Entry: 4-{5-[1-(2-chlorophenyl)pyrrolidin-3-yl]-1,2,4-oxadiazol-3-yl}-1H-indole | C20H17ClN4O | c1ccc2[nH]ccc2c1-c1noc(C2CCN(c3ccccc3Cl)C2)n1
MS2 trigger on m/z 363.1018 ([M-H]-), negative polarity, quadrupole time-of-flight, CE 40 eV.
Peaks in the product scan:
peaks <- data.frame(masses = c(155.0489, 156.0566, 248.0601),
  heights = c(100, 63, 24))
